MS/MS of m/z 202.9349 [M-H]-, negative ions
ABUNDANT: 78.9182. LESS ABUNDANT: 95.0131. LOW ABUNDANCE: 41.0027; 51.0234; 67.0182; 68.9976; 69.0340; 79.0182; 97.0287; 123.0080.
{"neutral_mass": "203.9422", "formula": "C6H5BrO3", "class": "Phenols", "smiles": "Oc1cc(O)c(Br)c(O)c1", "name": "2-bromobenzene-1,3,5-triol", "instrument": "Orbitrap ID-X", "collision_energy": "NCE 60"}
